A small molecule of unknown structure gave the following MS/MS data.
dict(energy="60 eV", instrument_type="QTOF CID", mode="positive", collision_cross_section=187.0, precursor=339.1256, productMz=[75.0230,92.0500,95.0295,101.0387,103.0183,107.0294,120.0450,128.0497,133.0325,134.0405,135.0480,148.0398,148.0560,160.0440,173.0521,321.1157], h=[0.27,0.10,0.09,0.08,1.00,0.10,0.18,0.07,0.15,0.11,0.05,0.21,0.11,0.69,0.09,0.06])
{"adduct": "[M+H]+", "precursor_ion": "C18H16FN4O2+", "formula": "C18H15FN4O2", "rdbe": "13", "name": "N1-[1-(3-fluorophenyl)-5-methyl-1H-pyrazol-3-yl]benzene-1,4-dicarboxamide", "smiles": "C(N)(=O)c1ccc(C(=O)Nc2cc(C)n(-c3cccc(F)c3)n2)cc1"}
